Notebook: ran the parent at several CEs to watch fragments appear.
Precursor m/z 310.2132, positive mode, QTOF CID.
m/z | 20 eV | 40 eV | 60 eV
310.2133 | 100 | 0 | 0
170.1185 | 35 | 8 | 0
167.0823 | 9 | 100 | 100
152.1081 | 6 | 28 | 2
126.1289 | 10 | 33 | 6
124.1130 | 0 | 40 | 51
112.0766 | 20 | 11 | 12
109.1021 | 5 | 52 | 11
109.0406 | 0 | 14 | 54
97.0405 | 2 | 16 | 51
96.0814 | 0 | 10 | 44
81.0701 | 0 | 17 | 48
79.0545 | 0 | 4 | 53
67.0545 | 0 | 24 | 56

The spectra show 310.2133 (C16H28N3O3+) as the strongest signal at low energy, with 167.0823 (C8H11N2O2+) taking its place at high energy.
- Which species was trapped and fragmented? [M+H]+
- Main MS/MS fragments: 170.1185 C9H16NO2+, 167.0823 C8H11N2O2+, 152.1081 C9H14NO+, 126.1289 C8H16N+, 124.1130 C8H14N+, 112.0766 C6H10NO+, 109.1021 C8H13+, 109.0406 C5H5N2O+
- Which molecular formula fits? C16H27N3O3
- Give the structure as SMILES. CCCc1ncc(CNC(=O)N2CCC(O)CC(C)(C)C2)o1
- What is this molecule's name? 5-hydroxy-3,3-dimethyl-N-[(2-propyl-1,3-oxazol-5-yl)methyl]azepane-1-carboxamide
